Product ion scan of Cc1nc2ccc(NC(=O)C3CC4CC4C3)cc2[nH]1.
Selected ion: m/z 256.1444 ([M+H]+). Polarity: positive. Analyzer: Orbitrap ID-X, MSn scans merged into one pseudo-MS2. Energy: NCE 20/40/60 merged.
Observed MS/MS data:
80.049 (26, C5H6N+), 146.071 (11, C8H8N3+), 147.079 (45, C8H9N3+), 148.087 (50, C8H10N3+), 149.071 (18), 174.066 (22, C9H8N3O+), 202.097 (29, C11H12N3O+), 256.144 (100, C15H18N3O+)
